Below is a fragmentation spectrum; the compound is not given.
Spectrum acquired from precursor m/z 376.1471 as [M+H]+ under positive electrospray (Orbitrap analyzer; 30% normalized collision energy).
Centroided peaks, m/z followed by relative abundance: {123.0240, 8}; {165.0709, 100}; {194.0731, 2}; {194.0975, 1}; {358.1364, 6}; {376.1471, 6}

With [M+H]+ as the ion type, we get M = 376.1471 - 1.0073 = 375.1398.
Of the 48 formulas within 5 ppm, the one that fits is C21H23ClFNO2 (-0.8 ppm, RDBE 10).
Proposed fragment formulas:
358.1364 C21H22ClFNO+, loss of water (H2O)
165.0709 C10H10FO+, loss of C11H14ClNO
123.0240 C7H4FO+, loss of C14H20ClNO
Interpreted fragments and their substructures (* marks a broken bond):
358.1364 *C1(c2ccc(Cl)cc2)CCN(CCCC(=O)c2ccc(F)cc2)CC1
165.0709 *CCCC(=O)c1ccc(F)cc1
123.0240 *C(=O)c1ccc(F)cc1
It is haloperidol, C21H23ClFNO2; SMILES string O=C(CCCN1CCC(O)(c2ccc(Cl)cc2)CC1)c1ccc(F)cc1.
